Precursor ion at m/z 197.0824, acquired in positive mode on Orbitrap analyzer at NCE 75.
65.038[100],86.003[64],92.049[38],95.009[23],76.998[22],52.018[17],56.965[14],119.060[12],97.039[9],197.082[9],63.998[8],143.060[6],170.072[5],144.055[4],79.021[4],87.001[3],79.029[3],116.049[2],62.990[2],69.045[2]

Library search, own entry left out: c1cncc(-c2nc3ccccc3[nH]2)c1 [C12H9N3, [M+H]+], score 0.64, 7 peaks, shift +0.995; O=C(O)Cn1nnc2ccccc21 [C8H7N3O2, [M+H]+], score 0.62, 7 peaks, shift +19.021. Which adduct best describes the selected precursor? [M+H-H2O]+. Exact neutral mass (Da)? 214.0855. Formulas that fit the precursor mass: C11H10N4O (+1.1 ppm), C7H15FO6 (+2.0 ppm), C11H18S2 (+3.2 ppm), C8H11FN4O2 (-4.3 ppm). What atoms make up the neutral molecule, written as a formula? C11H10N4O. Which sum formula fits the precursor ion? C11H9N4+. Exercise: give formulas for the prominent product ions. 170.072 C10H8N3+; 119.060 C7H7N2+; 92.049 C6H6N+. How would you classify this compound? Benzenoids > Benzene and substituted derivatives > Anilides. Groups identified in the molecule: amide; aniline nitrogen; benzene ring. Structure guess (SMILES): Nc1ccccc1NC(=O)c1cnccn1. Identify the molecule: BG45.
